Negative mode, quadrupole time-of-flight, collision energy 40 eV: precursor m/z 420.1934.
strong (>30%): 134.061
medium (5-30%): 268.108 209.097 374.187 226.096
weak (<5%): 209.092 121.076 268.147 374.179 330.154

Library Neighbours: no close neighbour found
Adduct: [M+HCOO]-
Formula: C23H25N3O2
Fragments: 268.108 C15H14N3O2-; 209.097 C15H13O-; 134.061 C8H8NO-
Rdbe: 13
Groups: amide; benzene ring; pyrazole
Name: (1R,2R)-N-[(1S)-1-[3-(benzyloxy)phenyl]ethyl]-2-(1-methyl-1H-pyrazol-4-yl)cyclopropane-1-carboxamide
Smiles: CC(NC(=O)C1CC1c1cnn(C)c1)c1cccc(OCc2ccccc2)c1
